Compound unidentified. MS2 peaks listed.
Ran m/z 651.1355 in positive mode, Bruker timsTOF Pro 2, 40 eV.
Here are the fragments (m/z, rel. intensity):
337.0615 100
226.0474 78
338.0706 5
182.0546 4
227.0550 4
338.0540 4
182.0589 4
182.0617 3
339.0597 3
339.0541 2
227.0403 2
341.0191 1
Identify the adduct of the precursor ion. [2M+Na]+. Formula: C16H14N2O3S. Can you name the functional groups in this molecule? ester; benzene ring; thiazole. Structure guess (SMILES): Cc1nc(C(=O)OC(C)c2nccs2)c(-c2ccccc2)o1. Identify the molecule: 1-(1,3-thiazol-2-yl)ethyl 2-methyl-5-phenyl-1,3-oxazole-4-carboxylate.
